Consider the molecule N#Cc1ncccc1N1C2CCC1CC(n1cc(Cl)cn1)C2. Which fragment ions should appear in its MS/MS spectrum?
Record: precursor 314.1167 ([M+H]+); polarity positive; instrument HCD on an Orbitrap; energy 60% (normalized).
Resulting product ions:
+++ (above 30% of base peak): 67.0538 | ++ (5-30%): 196.0871 195.0918 170.0713 146.0711 132.0554 120.0554 105.0444 93.0695 91.0539 65.0382 | + (below 5%): 183.0791
